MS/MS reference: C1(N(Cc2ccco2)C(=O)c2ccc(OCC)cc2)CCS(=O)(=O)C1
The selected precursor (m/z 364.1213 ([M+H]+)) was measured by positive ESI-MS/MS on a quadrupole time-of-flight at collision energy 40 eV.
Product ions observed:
strong, over 30%: 81.0337 121.0288 149.0605
weak, up to 5%: 93.0334
Ion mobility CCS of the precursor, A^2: 185.4
